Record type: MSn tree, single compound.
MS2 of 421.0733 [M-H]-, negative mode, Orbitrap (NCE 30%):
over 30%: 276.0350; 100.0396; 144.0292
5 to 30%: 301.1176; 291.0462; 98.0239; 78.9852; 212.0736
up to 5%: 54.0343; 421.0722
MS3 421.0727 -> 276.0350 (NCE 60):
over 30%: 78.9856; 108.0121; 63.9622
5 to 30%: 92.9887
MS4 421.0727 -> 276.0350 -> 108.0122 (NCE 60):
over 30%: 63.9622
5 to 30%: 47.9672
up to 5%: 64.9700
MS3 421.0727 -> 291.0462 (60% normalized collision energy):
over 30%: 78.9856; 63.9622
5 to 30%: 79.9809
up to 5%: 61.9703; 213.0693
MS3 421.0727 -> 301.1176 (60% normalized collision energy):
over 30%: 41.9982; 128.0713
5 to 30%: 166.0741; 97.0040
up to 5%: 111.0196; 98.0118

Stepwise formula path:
C15H21N2O8S2- -(C2H11NO4S)-> C13H10NO4S- -(C11H4O2)-> C2H6NO2S-
C15H21N2O8S2- -(C5H6O4)-> C10H15N2O4S2-
Formula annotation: C15H22N2O8S2. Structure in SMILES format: Cc1ccc(S(=O)(=O)NC(CCC(=O)O)C(=O)O)c(C)c1N(C)S(C)(=O)=O.
